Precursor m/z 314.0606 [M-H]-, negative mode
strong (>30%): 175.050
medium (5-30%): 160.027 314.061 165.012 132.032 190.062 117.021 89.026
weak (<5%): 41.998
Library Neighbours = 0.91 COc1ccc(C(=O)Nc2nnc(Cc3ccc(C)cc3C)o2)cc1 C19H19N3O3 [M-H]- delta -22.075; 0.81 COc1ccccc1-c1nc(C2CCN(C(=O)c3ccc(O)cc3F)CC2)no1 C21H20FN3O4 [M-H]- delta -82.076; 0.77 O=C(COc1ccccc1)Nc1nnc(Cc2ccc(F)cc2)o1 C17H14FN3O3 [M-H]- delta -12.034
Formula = C15H13N3O3S
Fragments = 190.062 C9H8N3O2-; 165.012 C7H5N2OS-; 117.021 C7H3NO-; 89.026 C6H3N-; 41.998 CNO-
Smiles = COc1ccccc1C(=O)Nc1nnc(Cc2cccs2)o1
Instrument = Orbitrap ID-X
Collision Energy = NCE 20/30/60 merged
